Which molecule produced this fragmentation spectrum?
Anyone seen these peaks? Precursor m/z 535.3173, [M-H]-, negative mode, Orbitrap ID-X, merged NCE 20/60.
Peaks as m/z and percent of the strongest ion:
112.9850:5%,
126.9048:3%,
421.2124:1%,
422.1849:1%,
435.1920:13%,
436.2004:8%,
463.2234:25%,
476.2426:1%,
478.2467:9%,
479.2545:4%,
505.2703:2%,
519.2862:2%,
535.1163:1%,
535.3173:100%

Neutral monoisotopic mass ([M-H]-): 535.3173 + 1.0073 = 536.3246 Da
Even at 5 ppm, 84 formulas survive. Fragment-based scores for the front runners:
C25H44N8O3S -2.1 ppm, 88%
C25H49F5N2S2 -2.2 ppm, 86%
C19H43F3N8O6 -2.2 ppm, 84%
C33H40N6O -3.3 ppm, 89%
Fragment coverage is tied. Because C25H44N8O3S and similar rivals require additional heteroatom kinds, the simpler C33H40N6O is chosen (-3.3 ppm; RDBE 17).
With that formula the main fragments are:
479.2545 C29H31N6O-, loss of butene (C4H8)
478.2467 C29H30N6O-, loss of C4H9
463.2234 C28H27N6O-, loss of C5H12
Chemical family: Phenylbenzimidazoles
Best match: CN1CCN(c2ccc3nc(-c4ccc5nc(-c6cc(C(C)(C)C)c(O)c(C(C)(C)C)c6)[nH]c5c4)[nH]c3c2)CC1 [C33H40N6O]
